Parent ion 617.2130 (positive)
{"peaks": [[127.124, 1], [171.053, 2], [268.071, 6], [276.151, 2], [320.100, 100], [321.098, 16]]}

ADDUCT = [2M+Na]+
FORMULA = C16H15N3O3
FRAGMENTS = 320.100 C16H15N3NaO3+, 268.071 C14H10N3O3+
GROUPS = amide, methoxy, benzene ring, alkyne
SMILES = C#CC1CN(C(=O)Cc2nnc(-c3ccccc3OC)o2)C1
INSTRUMENT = Bruker timsTOF Pro 2
COLLISION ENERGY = 60 eV
CCS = 244.0
